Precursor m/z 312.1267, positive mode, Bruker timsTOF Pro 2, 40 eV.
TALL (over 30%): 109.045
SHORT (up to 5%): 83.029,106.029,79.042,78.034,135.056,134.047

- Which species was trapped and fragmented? [M+H]+
- What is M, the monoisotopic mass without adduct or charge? 311.1182
- Write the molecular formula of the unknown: C16H14FN5O
- What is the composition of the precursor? C16H15FN5O+
- Which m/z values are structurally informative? 109.045 = fluorobenzyl
- Write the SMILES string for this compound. Cc1c(NC(=O)c2cccnc2)nnn1Cc1ccccc1F
